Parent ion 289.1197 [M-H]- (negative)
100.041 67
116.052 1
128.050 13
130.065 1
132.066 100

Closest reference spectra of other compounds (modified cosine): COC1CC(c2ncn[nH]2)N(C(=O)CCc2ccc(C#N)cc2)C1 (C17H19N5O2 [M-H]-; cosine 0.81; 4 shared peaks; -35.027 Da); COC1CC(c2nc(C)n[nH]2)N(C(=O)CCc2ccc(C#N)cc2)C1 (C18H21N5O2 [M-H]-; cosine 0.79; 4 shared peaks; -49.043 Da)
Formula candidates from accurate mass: C15H18N2O4 (+1.1 ppm), C14H21F2O2P (+7.8 ppm), C15H18F4O (-8.3 ppm); 28 CHNOPSFCl formulas within 10 ppm
What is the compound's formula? C15H18N2O4
Please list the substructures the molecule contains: carboxylic acid, amide, methoxy, benzene ring, indole
Predicted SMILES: O=C(O)C(CCOC)NC(=O)Cc1c[nH]c2ccccc12
Record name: 2-[2-(1H-indol-3-yl)acetamido]-4-methoxybutanoic acid
Instrument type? Bruker timsTOF Pro 2
CE: 40 eV
Collision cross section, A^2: 176.1
